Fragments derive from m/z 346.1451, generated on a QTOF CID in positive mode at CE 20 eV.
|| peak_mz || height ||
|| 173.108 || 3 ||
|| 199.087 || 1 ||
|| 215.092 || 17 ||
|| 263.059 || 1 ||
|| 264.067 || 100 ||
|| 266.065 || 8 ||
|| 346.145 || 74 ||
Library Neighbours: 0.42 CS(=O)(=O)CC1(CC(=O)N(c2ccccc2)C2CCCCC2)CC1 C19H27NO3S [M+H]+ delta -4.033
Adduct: [M+Na]+
Candidate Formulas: C17H25NO3S (+1.1 ppm), C14H26FNO4S (-2.4 ppm), C10H22FN7O2S (+5.9 ppm); 27 CHNOPSFCl formulas within 10 ppm
Formula: C17H25NO3S
Fragments: 264.067 C11H15NNaO3S+; 215.092 C11H14NNaO2+
Name: 2-(cyclohexanesulfinyl)-N-[(3-ethoxyphenyl)methyl]acetamide
Smiles: CCOc1cccc(CNC(=O)CS(=O)C2CCCCC2)c1
